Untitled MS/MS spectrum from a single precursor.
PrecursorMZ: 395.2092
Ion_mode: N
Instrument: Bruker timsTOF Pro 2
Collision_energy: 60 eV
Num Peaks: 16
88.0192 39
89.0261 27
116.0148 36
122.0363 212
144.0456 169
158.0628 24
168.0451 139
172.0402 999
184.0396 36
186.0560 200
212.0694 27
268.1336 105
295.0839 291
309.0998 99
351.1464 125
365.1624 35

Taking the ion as [M-H]-, the neutral mass is 395.2092 + 1.0073 = 396.2165 Da.
Entry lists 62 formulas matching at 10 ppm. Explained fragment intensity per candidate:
C22H28N4O3 +0.8 ppm, 100%
C15H28N10OS -0.9 ppm, 99%
C16H29N8O2P +3.5 ppm, 99%
C15H25FN10O2 +4.7 ppm, 99%
Going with C22H28N4O3 here - most fragments fit it, +0.8 ppm off, RDBE 11.
Consistent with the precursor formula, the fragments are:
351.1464 C19H19N4O3-, loss of C3H8
295.0839 C15H11N4O3-, loss of C7H16
186.0560 C11H8NO2-, loss of C11H19N3O
172.0402 C10H6NO2-, loss of C12H21N3O
168.0451 C11H6NO-, loss of C11H21N3O2
144.0456 C9H6NO-, loss of C13H21N3O2
122.0363 C5H4N3O-, loss of C17H23NO2
Bond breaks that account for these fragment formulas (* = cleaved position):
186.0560 *Oc1cc2c(c3[nH]c(*)cc13)OC(C)C2
168.0451 *c1cc2c(*)cc3c(c2[nH]1)OC(C)C3
122.0363 *C(=O)Nc1cc(C)nn1*
Formula C22H28N4O3 - structure CCOc1cc2c(c3[nH]c(C(=O)Nc4cc(C)nn4C(C)(C)C)cc13)OC(C)C2.
